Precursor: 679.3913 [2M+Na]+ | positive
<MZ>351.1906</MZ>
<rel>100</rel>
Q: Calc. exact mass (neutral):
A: 328.2012
Q: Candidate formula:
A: C17H24N6O
Q: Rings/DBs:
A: 9
Q: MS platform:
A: Bruker timsTOF Pro 2
Q: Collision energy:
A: 20 eV
Q: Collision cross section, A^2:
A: 246.1
